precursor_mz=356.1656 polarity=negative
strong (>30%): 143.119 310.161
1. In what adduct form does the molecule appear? [M+HCOO]-
2. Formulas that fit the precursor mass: C12H26FN3O3S (-1.6 ppm), C15H25N3O2S (+2.1 ppm), C12H23F2N3O4 (+5.6 ppm); 25 CHNOPSFCl formulas within 10 ppm
3. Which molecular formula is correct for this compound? C15H25N3O2S
4. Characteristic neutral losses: CH2O2 (formic acid from the adduct) to 310.161
5. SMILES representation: CCc1ccc(CNC(=O)NC(C)C(=O)NC(C)CC)s1
6. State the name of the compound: N-(butan-2-yl)-2-({[(5-ethylthiophen-2-yl)methyl]carbamoyl}amino)propanamide
7. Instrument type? Bruker timsTOF Pro 2
8. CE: stepped 20/40/60 eV
9. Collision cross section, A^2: 188.6
